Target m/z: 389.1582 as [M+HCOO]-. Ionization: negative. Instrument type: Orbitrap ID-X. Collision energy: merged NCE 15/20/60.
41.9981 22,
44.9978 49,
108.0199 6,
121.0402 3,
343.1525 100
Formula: C16H20N6O3
Fragments: 343.1525 C16H19N6O3-, 108.0199 C4H2N3O-, 41.9981 CNO-
Smiles: NC(=O)c1ccc(C(=O)Nc2cnn(CCN3CCOCC3)c2)nc1
